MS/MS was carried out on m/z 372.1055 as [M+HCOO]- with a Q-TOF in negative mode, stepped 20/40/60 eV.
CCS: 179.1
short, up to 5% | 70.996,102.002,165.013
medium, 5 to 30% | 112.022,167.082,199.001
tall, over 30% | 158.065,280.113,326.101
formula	C14H21N3O2S2
smiles	Cc1nc(C)c(C(=O)N2CSCC2C(=O)NC(C)(C)C)s1
